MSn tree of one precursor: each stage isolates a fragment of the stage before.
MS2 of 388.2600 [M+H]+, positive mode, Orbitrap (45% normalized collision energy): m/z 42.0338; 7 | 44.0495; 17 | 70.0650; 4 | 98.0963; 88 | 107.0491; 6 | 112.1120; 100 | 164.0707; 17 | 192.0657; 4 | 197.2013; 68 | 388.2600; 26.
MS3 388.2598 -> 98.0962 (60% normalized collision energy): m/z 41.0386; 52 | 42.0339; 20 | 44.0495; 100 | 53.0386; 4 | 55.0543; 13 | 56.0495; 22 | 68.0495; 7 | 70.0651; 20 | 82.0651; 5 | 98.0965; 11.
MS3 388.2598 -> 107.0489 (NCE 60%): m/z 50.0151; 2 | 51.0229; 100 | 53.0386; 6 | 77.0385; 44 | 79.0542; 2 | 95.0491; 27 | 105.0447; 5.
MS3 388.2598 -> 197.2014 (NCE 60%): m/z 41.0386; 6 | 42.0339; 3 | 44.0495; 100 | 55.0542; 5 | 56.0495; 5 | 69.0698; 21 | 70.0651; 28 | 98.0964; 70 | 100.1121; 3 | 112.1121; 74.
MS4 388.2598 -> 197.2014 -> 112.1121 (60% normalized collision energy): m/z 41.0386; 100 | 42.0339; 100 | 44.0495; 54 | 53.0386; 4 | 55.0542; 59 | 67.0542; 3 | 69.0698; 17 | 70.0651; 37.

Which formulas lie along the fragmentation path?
C22H34N3O3+ -(C16H22N2O3)-> C6H12N+
C22H34N3O3+ -(C15H27N3O2)-> C7H7O+
C22H34N3O3+ -(C10H9NO3)-> C12H25N2+ -(C5H11N)-> C7H14N+
Chemical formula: C22H33N3O3
SMILES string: CC1CCN(CC2CCCN(C(=O)CNC(=O)COc3ccccc3)C2)CC1
